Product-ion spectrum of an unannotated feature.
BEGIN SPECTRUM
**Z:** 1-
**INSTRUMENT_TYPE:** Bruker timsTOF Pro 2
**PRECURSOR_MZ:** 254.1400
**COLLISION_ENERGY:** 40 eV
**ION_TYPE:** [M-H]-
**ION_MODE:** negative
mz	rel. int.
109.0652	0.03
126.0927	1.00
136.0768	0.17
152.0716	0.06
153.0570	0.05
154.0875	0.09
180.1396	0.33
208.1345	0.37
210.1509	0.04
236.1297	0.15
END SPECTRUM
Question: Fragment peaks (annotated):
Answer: 208.1345 C12H18NO2-, 180.1396 C11H18NO-, 126.0927 C7H12NO-
Question: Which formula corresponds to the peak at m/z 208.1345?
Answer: C12H18NO2-
Question: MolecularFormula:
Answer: C13H21NO4
Question: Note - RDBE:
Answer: 4
Question: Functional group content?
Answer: carboxylic acid; amide; alcohol
Question: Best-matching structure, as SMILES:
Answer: O=C(O)C1CCCC(C(=O)NCC2(CO)CC2)C1
Question: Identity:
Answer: 3-({[1-(hydroxymethyl)cyclopropyl]methyl}carbamoyl)cyclohexane-1-carboxylic acid
